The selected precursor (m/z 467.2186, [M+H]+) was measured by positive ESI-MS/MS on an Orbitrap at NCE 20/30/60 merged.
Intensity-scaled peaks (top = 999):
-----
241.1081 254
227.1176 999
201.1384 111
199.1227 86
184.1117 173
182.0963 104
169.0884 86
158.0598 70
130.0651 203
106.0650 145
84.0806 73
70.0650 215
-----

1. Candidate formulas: C27H26N6O2 (-0.9 ppm), C24H35O7P (-1.5 ppm), C22H34F3O5P (+3.7 ppm); 109 CHNOPSFCl formulas within 5 ppm
2. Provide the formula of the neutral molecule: C27H26N6O2
3. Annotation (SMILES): O=C(Nc1cccc(Cn2nc3ccccn3c2=O)c1)N1CCCC(c2cc3ccccc3[nH]2)C1
